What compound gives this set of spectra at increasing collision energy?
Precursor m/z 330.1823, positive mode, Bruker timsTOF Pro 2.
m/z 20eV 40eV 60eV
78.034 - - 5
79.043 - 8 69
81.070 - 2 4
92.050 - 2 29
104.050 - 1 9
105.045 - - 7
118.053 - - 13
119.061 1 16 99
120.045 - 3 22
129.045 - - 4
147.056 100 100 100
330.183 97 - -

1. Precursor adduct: [M+H]+
2. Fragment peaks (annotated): 147.056 C8H7N2O+; 120.045 C7H6NO+; 119.061 C7H7N2+; 118.053 C7H6N2+; 92.050 C6H6N+; 79.043 C5H5N+
3. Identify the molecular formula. C18H23N3O3
4. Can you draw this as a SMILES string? N(C(=O)c1cc(-c2ccncc2)on1)C1CCC(OC(C)C)CC1
5. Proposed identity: N-[4-(propan-2-yloxy)cyclohexyl]-5-(pyridin-4-yl)-1,2-oxazole-3-carboxamide
